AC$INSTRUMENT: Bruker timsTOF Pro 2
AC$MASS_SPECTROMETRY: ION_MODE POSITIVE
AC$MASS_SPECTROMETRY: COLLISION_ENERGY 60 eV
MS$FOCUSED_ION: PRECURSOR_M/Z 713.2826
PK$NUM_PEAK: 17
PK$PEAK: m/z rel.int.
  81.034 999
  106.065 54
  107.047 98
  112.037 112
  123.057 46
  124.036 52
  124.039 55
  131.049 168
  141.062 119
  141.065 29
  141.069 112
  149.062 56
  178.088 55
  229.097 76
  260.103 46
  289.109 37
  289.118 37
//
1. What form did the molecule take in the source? [2M+H]+
2. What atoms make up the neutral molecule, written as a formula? C19H20N2O5
3. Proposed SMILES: O=C(O)CC(NC(=O)C1CC(=O)N(Cc2ccco2)C1)c1ccccc1
4. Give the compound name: 3-({1-[(furan-2-yl)methyl]-5-oxopyrrolidin-3-yl}formamido)-3-phenylpropanoic acid
